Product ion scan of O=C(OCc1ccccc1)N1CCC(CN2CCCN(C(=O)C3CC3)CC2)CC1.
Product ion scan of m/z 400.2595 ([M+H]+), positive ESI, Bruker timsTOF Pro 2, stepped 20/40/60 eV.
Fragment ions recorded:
S, >30%: [91.055 [C7H7+]	400.260 [C23H34N3O3+]]
M, 5-30%: [96.081 [C6H10N+]	98.097 [C6H12N+]	188.144 [C13H18N+]]
W, <5%: [126.092 [C7H12NO+]	264.207 [C15H26N3O+]	292.203 [C16H26N3O2+]]
Collision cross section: 193.2
